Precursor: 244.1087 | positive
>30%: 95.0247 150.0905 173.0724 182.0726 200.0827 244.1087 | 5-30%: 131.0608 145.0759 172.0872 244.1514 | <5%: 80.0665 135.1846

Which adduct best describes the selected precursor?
[M+H-H2O]+
Monoisotopic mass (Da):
261.1113
Candidate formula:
C13H15N3O3
SMILES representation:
[nH]1ccc(C(=O)Nc2ccc(OCC)c(CO)c2)n1
Identify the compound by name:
N-[4-ethoxy-3-(hydroxymethyl)phenyl]-1H-pyrazole-3-carboxamide
Which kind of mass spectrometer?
Bruker timsTOF Pro 2
Which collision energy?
20 eV
Collision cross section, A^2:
163.0
